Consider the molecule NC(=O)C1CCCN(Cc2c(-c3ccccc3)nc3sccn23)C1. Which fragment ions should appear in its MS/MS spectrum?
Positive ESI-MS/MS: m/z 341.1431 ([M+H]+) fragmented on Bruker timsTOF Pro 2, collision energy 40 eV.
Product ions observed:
84.081;0.084
98.061;0.085
112.076;0.077
141.103;0.402
186.038;0.150
201.049;0.390
213.049;1.000
215.047;0.067
